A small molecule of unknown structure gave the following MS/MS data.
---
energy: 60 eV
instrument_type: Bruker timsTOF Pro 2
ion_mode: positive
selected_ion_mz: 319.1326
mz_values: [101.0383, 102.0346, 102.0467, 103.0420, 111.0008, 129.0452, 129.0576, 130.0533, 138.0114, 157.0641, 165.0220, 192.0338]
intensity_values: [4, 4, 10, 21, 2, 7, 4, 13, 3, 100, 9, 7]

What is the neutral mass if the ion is [M+H]+? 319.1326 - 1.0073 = 318.1253 Da.
The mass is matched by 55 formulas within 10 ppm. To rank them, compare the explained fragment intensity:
C16H19ClN4O +1.8 ppm, 100%
C15H19N4O2P +2.4 ppm, 100%
C14H18N6OS -3.0 ppm, 100%
C14H15FN6O2 +4.0 ppm, 99%
C11H16F2N6O3 +0.4 ppm, 96%
Fragment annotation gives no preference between C16H19ClN4O and C15H19N4O2P; C16H19ClN4O is the formula (+1.8 ppm, RDBE 9).
Top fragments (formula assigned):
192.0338 C9H7ClN3+, loss of C7H13NO
129.0576 C9H7N+, loss of C7H13ClN3O
129.0452 C8H5N2+, loss of C8H15ClN2O
103.0420 C7H5N+, loss of C9H15ClN3O
102.0346 C7H4N+, loss of C9H16ClN3O
Structural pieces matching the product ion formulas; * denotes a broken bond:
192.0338 *Cc1ccc(Cl)cc1-n1cncn1
Best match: 1-(5-chloro-2-{[3-(oxolan-3-yl)azetidin-1-yl]methyl}phenyl)-1H-1,2,4-triazole (C16H19ClN4O), SMILES Clc1ccc(CN2CC(C3CCOC3)C2)c(-n2cncn2)c1
Some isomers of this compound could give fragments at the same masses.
